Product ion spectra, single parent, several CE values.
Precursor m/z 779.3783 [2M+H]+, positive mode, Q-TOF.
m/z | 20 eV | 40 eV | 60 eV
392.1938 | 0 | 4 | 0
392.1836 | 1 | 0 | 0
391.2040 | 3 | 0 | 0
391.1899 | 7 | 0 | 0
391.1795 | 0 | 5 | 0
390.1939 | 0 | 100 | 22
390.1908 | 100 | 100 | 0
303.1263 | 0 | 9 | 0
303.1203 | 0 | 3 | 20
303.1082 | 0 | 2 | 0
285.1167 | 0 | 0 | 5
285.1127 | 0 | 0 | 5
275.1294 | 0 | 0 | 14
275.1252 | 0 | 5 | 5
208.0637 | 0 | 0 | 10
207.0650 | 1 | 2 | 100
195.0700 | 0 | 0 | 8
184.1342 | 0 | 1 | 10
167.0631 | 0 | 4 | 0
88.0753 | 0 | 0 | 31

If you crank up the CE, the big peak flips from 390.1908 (C21H28NO6+) to 207.0650 (C11H11O4+).
{"formula": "C21H27NO6", "smiles": "COc1c(C)c2c(c(O)c1CC=C(C)CCC(=O)N1CCOCC1)C(=O)OC2"}
